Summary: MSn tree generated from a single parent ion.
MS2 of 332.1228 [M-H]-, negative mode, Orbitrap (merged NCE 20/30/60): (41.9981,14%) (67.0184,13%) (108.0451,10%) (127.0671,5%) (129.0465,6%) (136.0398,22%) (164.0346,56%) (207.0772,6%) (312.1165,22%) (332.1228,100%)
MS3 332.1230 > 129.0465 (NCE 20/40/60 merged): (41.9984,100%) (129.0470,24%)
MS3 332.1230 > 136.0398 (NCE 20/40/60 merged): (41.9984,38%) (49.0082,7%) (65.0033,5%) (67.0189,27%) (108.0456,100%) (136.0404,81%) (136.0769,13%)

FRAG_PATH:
C14H17F3N3O3- -(C7H11F3N2O)-> C7H6NO2-
formula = C14H18F3N3O3
smiles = CC(NC(=O)c1ccoc1)C(=O)N1CCN(CC(F)(F)F)CC1
